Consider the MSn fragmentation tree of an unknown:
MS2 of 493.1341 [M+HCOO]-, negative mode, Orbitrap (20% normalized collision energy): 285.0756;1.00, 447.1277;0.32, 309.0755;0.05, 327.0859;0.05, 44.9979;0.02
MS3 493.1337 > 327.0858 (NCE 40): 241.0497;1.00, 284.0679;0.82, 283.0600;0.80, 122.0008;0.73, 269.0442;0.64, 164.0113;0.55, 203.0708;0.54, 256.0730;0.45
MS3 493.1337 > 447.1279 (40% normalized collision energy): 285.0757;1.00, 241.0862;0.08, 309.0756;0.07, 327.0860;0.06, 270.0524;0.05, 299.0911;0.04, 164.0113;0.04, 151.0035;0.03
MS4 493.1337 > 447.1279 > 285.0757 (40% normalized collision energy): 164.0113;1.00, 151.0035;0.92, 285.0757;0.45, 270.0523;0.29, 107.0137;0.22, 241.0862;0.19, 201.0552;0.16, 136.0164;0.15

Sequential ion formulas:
C23H25O12- -(C5H10O6)-> C18H15O6-
C23H25O12- -(CH2O2)-> C22H23O10- -(C6H10O5)-> C16H13O5-
FORMULA: C22H24O10
CLASS: Phenylpropanoids and polyketides > Flavonoids > Flavonoid glycosides
NP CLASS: Shikimates and Phenylpropanoids > Flavonoids
SMILES: COc1ccc(C2CC(=O)c3c(O)cc(OC4OC(CO)C(O)C(O)C4O)cc3O2)cc1
NAME: Isosakuranin
REPORTED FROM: Prunus verecunda, Prunus leveilleana, Prunus serrulata, among others
